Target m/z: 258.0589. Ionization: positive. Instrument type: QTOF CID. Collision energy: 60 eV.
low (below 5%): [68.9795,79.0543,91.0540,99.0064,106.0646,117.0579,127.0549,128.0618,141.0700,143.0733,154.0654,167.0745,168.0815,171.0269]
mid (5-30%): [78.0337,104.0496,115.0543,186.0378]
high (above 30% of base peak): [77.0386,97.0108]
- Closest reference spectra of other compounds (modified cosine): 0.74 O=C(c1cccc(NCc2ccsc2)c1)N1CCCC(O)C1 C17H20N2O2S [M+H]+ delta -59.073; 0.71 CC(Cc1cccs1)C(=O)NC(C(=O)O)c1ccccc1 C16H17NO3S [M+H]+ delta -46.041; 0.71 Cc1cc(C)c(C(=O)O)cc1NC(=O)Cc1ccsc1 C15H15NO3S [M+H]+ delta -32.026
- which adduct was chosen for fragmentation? [M+H-CH3OH]+
- Which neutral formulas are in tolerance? C13H9F2N5O (+1.1 ppm), C15H15NO3S (+2.0 ppm), C10H10F3N5O2 (-2.8 ppm), C9H16N5O2PS (+5.6 ppm), C7H20ClN5OS2 (-6.7 ppm); 36 CHNOPSFCl formulas within 10 ppm
- Provide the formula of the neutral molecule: C15H15NO3S
- Annotated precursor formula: C14H12NO2S+
- Major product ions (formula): 104.0496 C7H6N+, 97.0108 C5H5S+, 77.0386 C6H5+
- How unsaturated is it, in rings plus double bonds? 9
- Structure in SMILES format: COC(=O)c1ccc(C)c(NC(=O)Cc2ccsc2)c1
